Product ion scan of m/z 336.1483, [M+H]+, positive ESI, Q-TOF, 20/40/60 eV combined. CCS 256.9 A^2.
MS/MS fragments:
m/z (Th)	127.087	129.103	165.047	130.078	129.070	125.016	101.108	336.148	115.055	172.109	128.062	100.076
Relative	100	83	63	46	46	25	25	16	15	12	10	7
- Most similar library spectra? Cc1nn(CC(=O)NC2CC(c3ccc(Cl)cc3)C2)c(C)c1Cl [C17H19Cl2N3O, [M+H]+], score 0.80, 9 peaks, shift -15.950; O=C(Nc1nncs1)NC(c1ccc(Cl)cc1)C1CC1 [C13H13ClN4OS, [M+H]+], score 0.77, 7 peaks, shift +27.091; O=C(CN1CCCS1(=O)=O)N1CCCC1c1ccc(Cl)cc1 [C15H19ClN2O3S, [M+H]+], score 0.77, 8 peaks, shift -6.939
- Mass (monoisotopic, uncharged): 335.1401
- Which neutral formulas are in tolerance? C16H27Cl2NO2 (-2.6 ppm), C17H22ClN3O2 (+2.9 ppm), C20H18FN3O (-7.1 ppm), C10H19ClFN9O (+7.5 ppm), C11H21N5O7 (-9.2 ppm); 47 CHNOPSFCl formulas within 10 ppm
- Which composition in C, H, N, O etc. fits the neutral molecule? C17H22ClN3O2
- Give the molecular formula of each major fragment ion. 165.047 C10H10Cl+; 130.078 C10H10+; 129.103 C6H13N2O+; 129.070 C10H9+; 127.087 C6H11N2O+
- Enter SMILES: CCN1CCN(C(=O)NC2CC(c3ccc(Cl)cc3)C2)CC1=O
